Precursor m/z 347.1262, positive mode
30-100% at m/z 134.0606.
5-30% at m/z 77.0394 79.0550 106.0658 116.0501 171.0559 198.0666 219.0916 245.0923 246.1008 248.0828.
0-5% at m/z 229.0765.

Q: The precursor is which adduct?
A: [M+H]+
Q: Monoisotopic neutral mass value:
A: 346.1178
Q: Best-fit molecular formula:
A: C18H14N6O2
Q: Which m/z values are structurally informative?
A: 77.0394 = phenyl
Q: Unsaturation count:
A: 15
Q: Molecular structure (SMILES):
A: NC(=O)c1cccc(Cn2nnc3c(cnn3-c3ccccc3)c2=O)c1
Q: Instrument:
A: Bruker timsTOF Pro 2
Q: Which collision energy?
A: 40 eV
Q: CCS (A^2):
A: 190.6
